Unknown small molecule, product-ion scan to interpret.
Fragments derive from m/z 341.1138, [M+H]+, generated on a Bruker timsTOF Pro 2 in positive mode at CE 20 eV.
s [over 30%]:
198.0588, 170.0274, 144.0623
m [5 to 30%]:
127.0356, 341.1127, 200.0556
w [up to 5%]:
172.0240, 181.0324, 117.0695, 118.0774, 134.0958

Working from [M+H]+: M = 341.1138 - 1.0073 = 340.1065 Da.
Accurate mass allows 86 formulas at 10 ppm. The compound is C16H18F2N2O2S (+2.4 ppm, 8 rings plus double bonds).
Taking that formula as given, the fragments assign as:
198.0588 C9H12NO2S+, loss of C7H7F2N
181.0324 C9H9O2S+, loss of C7H10F2N2
170.0274 C7H8NO2S+, loss of C9H11F2N
144.0623 C7H8F2N+, loss of C9H11NO2S
127.0356 C7H5F2+, loss of C9H14N2O2S
Here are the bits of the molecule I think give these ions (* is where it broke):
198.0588 *C(CC)c1cccc(S(N)(=O)=O)c1
181.0324 *C(CC)c1cccc(S(*)(=O)=O)c1
170.0274 *C(*)c1cccc(S(N)(=O)=O)c1
144.0623 *NCc1cc(F)ccc1F
Correct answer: CCC(NCc1cc(F)ccc1F)c1cccc(S(N)(=O)=O)c1 with formula C16H18F2N2O2S
